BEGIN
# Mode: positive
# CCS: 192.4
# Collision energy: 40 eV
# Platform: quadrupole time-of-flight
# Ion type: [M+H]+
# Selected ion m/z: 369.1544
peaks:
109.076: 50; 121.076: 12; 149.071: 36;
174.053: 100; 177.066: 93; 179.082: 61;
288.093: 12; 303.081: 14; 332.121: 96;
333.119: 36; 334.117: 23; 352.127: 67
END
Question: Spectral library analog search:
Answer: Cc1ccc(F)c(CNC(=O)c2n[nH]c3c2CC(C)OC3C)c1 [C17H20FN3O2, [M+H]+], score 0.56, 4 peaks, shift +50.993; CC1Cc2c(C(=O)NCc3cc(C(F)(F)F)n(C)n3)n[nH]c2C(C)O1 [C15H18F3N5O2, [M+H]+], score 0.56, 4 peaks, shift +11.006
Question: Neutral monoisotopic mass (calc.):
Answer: 368.1460
Question: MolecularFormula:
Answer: C17H19F3N4O2
Question: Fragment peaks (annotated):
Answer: 352.127 C17H17F3N3O2+, 333.119 C16H15F2N4O2+, 332.121 C17H16F2N3O2+, 179.082 C9H11N2O2+, 177.066 C9H9N2O2+, 174.053 C8H7F3N+, 149.071 C8H9N2O+, 109.076 C6H9N2+
Question: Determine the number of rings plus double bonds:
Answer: 9
Question: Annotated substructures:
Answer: amide; primary amine; benzene ring; trifluoromethyl
Question: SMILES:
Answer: CCc1n[nH]c(=O)c(C(=O)Nc2cc(CN)cc(C(F)(F)F)c2)c1CC
